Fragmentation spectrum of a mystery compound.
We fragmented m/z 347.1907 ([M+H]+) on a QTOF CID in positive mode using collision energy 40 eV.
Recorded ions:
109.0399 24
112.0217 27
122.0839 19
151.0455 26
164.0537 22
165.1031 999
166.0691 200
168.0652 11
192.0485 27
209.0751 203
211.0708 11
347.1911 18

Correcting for [M+H]+, the parent compound comes out at 347.1907 - 1.0073 = 346.1834 Da.
Mass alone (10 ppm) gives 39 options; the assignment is C18H26N4OS, error +2.0 ppm, RDBE 8.
Reading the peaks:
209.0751 C10H13N2OS+, loss of C8H14N2
166.0691 C9H12NS+, loss of C9H15N3O
165.1031 C9H13N2O+, loss of C9H14N2S
Observed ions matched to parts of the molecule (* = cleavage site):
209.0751 *C(=O)N1CCCC(c2ncc(C)s2)C1
166.0691 *CCCC(C*)c1ncc(C)s1
165.1031 *C(=O)c1cc(C(C)(C)C)nn1C
The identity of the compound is Cc1cnc(C2CCCN(C(=O)c3cc(C(C)(C)C)nn3C)C2)s1, formula C18H26N4OS.
